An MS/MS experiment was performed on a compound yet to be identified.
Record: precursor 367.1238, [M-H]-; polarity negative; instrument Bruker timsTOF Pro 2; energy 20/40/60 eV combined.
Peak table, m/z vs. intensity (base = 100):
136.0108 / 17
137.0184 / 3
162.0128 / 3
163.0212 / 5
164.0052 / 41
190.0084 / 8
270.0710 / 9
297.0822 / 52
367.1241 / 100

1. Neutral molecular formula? C19H20N4O2S
2. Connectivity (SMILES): CCCC(=O)Nc1nc2ccc(NC(=O)Cc3cnccc3C)cc2s1
